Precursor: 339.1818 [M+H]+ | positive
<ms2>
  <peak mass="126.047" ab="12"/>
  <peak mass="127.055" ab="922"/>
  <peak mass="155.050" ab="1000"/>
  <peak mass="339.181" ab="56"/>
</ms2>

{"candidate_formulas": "C19H22N4O2 (+0.7 ppm), C12H22N10S (-1.3 ppm), C15H18N10 (+8.7 ppm); 38 CHNOPSFCl formulas within 10 ppm", "formula": "C19H22N4O2", "precursor_ion": "C19H23N4O2+", "fragments": "155.050 C11H7O+, 127.055 C10H7+", "smiles": "CN(C)Cc1nc(C(C)(C)NC(=O)c2cccc3ccccc23)no1", "instrument": "Bruker timsTOF Pro 2", "collision_energy": "20/40/60 eV combined", "ccs": "180.5"}
